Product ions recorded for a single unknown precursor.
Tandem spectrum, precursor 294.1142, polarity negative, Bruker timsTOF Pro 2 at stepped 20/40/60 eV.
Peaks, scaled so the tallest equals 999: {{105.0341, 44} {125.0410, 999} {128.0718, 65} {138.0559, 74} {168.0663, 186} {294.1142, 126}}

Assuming [M-H]-, subtracting the adduct gives 294.1142 + 1.0073 = 295.1215 Da for the neutral.
Elemental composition C15H18FNO4 (-1.7 ppm, RDBE 7), picked from 28 formulas within 10 ppm.
Observed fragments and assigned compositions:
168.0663 C8H10NO3-, loss of C7H7FO
138.0559 C7H8NO2-, loss of C8H9FO2
128.0718 C6H10NO2-, loss of C9H7FO2
125.0410 C7H6FO-, loss of C8H11NO3
105.0341 C7H5O-, loss of C8H12FNO3
Observed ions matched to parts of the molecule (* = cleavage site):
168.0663 *CC(=O)NC1(C(=O)O)CCCC1
138.0559 *C(=O)NC1(C(*)=O)CCCC1
128.0718 *NC1(C(=O)O)CCCC1
125.0410 *Oc1cc(C)ccc1F
Match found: C15H18FNO4 / Cc1ccc(F)c(OCC(=O)NC2(C(=O)O)CCCC2)c1
